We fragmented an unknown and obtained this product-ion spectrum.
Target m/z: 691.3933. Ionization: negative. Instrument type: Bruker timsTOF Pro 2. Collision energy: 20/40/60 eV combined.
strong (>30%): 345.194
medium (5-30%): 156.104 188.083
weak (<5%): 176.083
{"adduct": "[2M-H]-", "formula": "C18H26N4O3", "smiles": "CCC1CC(C(=O)NCc2c(C)nc3c(c2C)c(=O)[nH]n3C)CCO1"}
